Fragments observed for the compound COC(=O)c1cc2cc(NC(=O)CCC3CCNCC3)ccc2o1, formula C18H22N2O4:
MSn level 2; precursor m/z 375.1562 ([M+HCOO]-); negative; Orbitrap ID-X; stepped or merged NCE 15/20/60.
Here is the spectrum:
abundant (30-100%) | 44.998 [CHO2-] 329.151 [C18H21N2O4-]
less abundant (5-30%) | 131.037 [C8H5NO-] 158.024 [C9H4NO2-] 190.050 [C10H8NO3-]
low abundance (0-5%) | 175.027 [C9H5NO3-]
